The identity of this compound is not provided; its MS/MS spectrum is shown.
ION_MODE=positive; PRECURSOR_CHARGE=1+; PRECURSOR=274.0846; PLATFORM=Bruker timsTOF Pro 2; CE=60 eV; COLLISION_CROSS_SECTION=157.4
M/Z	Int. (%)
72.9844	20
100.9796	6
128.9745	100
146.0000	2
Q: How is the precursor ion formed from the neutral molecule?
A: [M+H]+
Q: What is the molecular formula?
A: C12H16ClNO4
Q: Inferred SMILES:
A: OC(=O)CC(CC)(CC)NC(=O)c1ccc(Cl)o1
